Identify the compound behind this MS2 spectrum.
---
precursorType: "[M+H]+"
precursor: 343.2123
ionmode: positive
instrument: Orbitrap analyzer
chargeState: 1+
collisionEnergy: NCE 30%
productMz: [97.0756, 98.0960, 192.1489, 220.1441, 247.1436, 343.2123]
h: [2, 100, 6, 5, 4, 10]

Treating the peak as [M+H]+ leaves a neutral of 343.2123 - 1.0073 = 342.2050 Da.
formula_candidates=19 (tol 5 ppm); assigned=C19H26N4O2; error=-1.6 ppm; rdbe=9
Main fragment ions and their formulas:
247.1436 C14H19N2O2+, loss of C5H8N2
220.1441 C12H18N3O+, loss of C7H9NO
192.1489 C11H18N3+, loss of C8H9NO2
98.0960 C6H12N+, loss of C13H15N3O2
Matched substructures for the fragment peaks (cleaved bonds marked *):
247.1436 *CC1CCN(C(=O)Nc2ccccc2OC)CC1
220.1441 *C(=O)N1CCC(Cn2ccnc2CC)CC1
192.1489 *N1CCC(Cn2ccnc2CC)CC1
98.0960 *CC1CCN(*)CC1
Taken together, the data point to CCc1nccn1CC1CCN(C(=O)Nc2ccccc2OC)CC1 (C19H26N4O2).
